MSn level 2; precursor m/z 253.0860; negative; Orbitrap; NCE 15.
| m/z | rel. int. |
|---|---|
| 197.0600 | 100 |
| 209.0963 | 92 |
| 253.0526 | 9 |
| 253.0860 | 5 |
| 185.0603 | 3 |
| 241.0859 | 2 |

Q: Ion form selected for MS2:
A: [M-H]-
Q: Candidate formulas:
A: C11H14F4O2 (+1.1 ppm), C6H12F2N6O3 (-2.4 ppm), C16H14O3 (-4.0 ppm); 12 CHNOPSFCl formulas within 5 ppm
Q: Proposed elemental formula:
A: C16H14O3
Q: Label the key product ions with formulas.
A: 209.0963 C15H13O-
Q: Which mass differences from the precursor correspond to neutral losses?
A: CO2 (carbon dioxide) to 209.0963
Q: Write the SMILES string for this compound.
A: CC(C(=O)O)c1cccc(C(=O)c2ccccc2)c1
Q: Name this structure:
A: Dexketoprofen
